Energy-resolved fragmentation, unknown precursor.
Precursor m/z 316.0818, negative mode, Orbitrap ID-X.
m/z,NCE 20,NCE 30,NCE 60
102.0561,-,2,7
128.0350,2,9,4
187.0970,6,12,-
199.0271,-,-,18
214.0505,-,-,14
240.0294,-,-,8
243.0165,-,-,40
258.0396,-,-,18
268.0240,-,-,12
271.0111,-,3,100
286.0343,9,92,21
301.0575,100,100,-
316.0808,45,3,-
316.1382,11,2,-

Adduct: [M-H]-
Fragments: 301.0575 C15H11NO6-, 286.0343 C14H8NO6-, 268.0240 C14H6NO5-, 258.0396 C13H8NO5-
Formula: C16H15NO6
Class: Organoheterocyclic compounds > Quinolines and derivatives > Benzoquinolines
Np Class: Alkaloids; Anthranilic acid alkaloids; Acridone alkaloids
Smiles: COc1c(O)ccc2c(=O)c3c(O)cc(O)c(OC)c3n(C)c12
Name: buxifoliadine-H
Reported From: Atalantia buxifolia
